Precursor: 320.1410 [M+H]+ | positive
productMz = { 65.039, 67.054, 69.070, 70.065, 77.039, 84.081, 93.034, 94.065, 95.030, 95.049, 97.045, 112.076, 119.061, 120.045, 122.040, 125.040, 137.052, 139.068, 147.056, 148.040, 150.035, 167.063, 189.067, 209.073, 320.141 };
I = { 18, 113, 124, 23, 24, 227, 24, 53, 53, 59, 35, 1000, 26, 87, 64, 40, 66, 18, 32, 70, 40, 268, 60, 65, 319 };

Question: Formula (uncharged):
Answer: C16H18FN3O3
Question: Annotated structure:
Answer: O=C1CCCCC(Cc2nc(COc3ccccc3F)no2)N1
Question: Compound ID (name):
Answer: 7-({3-[(2-fluorophenoxy)methyl]-1,2,4-oxadiazol-5-yl}methyl)azepan-2-one
Question: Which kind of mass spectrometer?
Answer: Bruker timsTOF Pro 2
Question: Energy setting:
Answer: 20/40/60 eV combined
Question: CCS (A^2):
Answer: 167.7
